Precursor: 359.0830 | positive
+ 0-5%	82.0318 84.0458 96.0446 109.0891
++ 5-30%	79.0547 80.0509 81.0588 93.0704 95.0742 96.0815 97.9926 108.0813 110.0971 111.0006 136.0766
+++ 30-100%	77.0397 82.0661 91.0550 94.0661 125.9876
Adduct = [M+H]+
Neutral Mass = 358.0754
Candidate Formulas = C15H19ClN2O4S (+0.9 ppm), C12H17ClF6O3 (-3.7 ppm), C11H18ClF2N4O3P (-4.4 ppm), C16H20ClO5P (+5.7 ppm); 138 CHNOPSFCl formulas within 10 ppm
Formula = C15H19ClN2O4S
Diagnostic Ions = 77.0397 = phenyl
Groups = lactam; methoxy; sulfonamide; benzene ring; aryl chloride
Smiles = COc1ccc(Cl)c(S(=O)(=O)NC2CCC(=O)NC2C2CC2)c1
Name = 2-chloro-N-(2-cyclopropyl-6-oxopiperidin-3-yl)-5-methoxybenzene-1-sulfonamide
Instrument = Bruker timsTOF Pro 2
Collision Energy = 60 eV
Ccs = 181.5
